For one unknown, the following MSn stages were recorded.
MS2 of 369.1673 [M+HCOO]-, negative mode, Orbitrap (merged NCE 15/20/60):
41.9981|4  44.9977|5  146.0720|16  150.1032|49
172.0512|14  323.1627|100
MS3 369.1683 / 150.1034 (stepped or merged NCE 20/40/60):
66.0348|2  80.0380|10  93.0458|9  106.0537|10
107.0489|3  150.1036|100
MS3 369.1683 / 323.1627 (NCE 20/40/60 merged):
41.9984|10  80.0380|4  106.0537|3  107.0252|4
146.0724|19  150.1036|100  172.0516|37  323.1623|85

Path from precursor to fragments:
C18H21N6O3-, minus C10H9N3O3 gives C8H12N3-
C18H21N6O3-, minus CH2O2 gives C17H19N6O-
Predicted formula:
C17H20N6O
SMILES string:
Cc1cc(NC(=O)N2CCCC(c3cn[nH]c3)C2)cn2ccnc12
